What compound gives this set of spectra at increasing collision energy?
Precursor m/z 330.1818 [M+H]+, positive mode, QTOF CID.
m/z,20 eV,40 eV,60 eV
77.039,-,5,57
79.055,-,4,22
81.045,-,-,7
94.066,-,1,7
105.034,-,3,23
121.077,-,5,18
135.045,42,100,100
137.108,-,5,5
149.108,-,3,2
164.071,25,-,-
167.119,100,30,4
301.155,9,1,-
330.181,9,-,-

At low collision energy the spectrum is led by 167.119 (C9H15N2O+); at high energy, 135.045 (C8H7O2+) takes over.
Q: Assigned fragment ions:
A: 167.119 C9H15N2O+, 164.071 C9H10NO2+, 135.045 C8H7O2+, 121.077 C7H9N2+, 105.034 C7H5O+, 79.055 C6H7+, 77.039 C6H5+
Q: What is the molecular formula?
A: C18H23N3O3
Q: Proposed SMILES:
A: CCn1nccc1C1OCCC1CNCc1cccc2c1OCO2
